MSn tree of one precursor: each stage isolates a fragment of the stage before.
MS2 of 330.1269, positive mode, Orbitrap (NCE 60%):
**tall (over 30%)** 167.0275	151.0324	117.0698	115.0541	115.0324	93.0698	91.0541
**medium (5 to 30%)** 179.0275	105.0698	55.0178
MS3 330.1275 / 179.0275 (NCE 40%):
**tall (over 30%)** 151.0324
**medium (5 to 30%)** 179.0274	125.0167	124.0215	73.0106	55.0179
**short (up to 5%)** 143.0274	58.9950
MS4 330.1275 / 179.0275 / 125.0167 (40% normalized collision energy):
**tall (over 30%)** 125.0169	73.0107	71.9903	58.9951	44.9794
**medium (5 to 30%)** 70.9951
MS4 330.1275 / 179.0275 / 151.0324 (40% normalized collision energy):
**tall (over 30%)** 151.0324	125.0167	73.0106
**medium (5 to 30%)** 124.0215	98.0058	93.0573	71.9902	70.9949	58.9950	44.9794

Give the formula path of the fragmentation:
C17H20N3O2S+, minus C9H13NO gives C8H7N2OS+, minus C3H2O gives C5H5N2S+
C17H20N3O2S+, minus C9H13NO gives C8H7N2OS+, minus CO gives C7H7N2S+
Question: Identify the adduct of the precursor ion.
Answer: [M+H]+
Question: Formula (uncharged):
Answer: C17H19N3O2S
Question: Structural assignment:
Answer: Cc1cn2c(=O)cc(CNC(CO)c3ccccc3C)nc2s1
